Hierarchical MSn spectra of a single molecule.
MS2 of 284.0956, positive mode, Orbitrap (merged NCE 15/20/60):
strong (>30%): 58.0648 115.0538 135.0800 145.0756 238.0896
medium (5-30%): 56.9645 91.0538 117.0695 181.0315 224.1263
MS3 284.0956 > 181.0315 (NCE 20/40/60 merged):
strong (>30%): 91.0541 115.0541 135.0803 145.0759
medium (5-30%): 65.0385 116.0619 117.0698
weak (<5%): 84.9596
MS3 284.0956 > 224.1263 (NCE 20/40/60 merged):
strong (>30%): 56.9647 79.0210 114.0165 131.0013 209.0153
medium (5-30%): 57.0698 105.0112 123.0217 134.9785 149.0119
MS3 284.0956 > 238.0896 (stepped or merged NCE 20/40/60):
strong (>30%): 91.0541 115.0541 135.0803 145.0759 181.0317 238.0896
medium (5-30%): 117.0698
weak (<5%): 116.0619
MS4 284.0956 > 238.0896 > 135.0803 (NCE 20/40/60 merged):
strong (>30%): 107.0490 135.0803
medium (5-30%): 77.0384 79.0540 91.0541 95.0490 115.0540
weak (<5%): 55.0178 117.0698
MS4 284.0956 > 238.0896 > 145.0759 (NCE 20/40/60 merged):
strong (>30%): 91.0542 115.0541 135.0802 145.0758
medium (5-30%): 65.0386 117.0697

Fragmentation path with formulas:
C13H18NO4S+ -(C4H9NO2)-> C9H9O2S+
C13H18NO4S+ -(CH2O2)-> C12H16NO2S+
Q: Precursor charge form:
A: [M+H]+
Q: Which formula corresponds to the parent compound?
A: C13H17NO4S
Q: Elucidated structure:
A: CC(C(=O)O)N(C)S(=O)(=O)c1ccc2c(c1)CCC2
